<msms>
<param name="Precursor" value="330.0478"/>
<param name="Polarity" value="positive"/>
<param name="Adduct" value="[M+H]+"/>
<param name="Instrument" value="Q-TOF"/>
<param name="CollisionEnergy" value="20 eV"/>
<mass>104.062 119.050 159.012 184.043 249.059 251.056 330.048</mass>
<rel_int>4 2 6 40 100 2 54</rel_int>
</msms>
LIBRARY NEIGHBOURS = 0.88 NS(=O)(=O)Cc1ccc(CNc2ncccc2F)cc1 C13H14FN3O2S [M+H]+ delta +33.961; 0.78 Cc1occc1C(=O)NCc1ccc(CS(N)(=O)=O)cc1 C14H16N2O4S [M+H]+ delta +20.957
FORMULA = C13H13ClFN3O2S
SMILES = c1(Cl)cnc(NCc2ccc(CS(N)(=O)=O)cc2)c(F)c1
